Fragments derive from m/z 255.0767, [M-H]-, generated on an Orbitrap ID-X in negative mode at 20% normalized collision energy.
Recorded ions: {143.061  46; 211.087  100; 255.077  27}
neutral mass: 256.0848
precursor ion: C14H11N2O3-
fragments: 211.087 C13H11N2O-; 143.061 C9H7N2-
neutral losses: CO2 (carbon dioxide) to 211.087
formula: C14H12N2O3
rdbe: 10
groups: carboxylic acid, amide, benzene ring, pyridine
smiles: O=C(O)C1CC1C(=O)Nc1ccc2ncccc2c1
